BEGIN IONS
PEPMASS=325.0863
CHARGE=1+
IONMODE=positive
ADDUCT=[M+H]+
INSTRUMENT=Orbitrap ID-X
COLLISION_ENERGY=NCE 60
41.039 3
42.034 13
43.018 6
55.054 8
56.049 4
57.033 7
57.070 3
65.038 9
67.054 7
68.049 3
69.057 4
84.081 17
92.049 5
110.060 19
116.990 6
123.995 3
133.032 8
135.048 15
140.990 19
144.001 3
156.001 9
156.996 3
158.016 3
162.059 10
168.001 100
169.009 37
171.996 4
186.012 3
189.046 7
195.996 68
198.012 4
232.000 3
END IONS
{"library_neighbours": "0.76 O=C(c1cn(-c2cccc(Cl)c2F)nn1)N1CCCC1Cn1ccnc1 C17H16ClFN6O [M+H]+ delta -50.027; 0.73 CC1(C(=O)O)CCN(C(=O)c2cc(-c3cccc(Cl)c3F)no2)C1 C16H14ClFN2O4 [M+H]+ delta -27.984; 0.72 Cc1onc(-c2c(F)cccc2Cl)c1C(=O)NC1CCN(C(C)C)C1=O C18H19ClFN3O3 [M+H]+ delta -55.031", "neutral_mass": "324.0789", "formula": "C14H14ClFN4O2", "fragments": "110.060 C6H8NO+, 84.081 C5H10N+, 42.034 C2H4N+", "groups": "amide; alcohol; benzene ring; aryl fluoride; aryl chloride", "smiles": "n1(-c2cccc(Cl)c2F)cc(C(=O)N2CC(O)(CC)C2)nn1"}
